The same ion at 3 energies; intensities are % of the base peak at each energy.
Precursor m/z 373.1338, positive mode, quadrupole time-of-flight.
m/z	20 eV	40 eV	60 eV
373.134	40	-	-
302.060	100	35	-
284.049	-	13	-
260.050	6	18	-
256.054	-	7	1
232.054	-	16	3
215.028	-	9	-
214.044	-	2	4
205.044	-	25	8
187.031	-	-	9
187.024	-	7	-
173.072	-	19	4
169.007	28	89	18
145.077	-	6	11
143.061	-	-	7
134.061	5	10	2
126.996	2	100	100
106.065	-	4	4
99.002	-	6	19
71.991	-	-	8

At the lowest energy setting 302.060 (C14H12N3O3S+) is the base peak; at the highest, 126.996 (C4H3N2OS+) is.
{"adduct": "[M+H]+", "formula": "C18H20N4O3S", "smiles": "CC(=O)Nc1nc(C(=O)Nc2cc(C(=O)NCC3CC3)ccc2C)cs1"}
